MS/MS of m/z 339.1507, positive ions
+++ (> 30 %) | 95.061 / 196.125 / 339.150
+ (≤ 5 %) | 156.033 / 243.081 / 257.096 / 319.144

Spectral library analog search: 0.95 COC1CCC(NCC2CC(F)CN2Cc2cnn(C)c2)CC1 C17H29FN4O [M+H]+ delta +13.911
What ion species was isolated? [M+H]+
Q: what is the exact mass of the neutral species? 338.1422
Candidate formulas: C12H21ClF2N6O (+0.2 ppm), C22H23ClO (-0.9 ppm), C15H20ClFN6 (+3.6 ppm), C18H24FO3P (-3.8 ppm), C10H23N6O5P (-9.9 ppm); 51 CHNOPSFCl formulas within 10 ppm
Candidate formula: C15H20ClFN6
Substructures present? tertiary amine; pyrrolidine; pyrazole; pyrimidine; aryl chloride
Candidate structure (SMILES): CN(CC1CC(F)CN1Cc1ccnn1C)c1ncc(Cl)cn1
MS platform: Bruker timsTOF Pro 2
Collision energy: 20 eV
CCS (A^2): 172.4
